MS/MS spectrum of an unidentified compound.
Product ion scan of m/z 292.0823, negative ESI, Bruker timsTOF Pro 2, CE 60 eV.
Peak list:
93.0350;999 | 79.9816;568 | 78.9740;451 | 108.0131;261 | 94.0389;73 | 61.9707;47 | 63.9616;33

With [M-H]- as the ion type, we get M = 292.0823 + 1.0073 = 293.0896.
Mass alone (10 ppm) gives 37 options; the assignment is C12H17F2NO3S, error -0.5 ppm, RDBE 4.
Explaining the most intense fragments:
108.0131 C2H6NO2S-, loss of C10H10F2O
93.0350 C6H5O-, loss of C6H11F2NO2S
79.9816 H2NO2S-, loss of C12H14F2O
78.9740 HNO2S-, loss of C12H15F2O
63.9616 O2S-, loss of C12H16F2NO
61.9707 NOS-, loss of C12H16F2O2
Fragment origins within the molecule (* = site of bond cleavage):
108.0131 *NS(=O)(=O)CC
93.0350 *Oc1ccccc1*
79.9816 *NS(*)(=O)=O
78.9740 *NS(*)(=O)=O
The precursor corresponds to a C12H17F2NO3S species with structure CCC(NS(=O)(=O)CC)c1ccccc1OC(F)F.
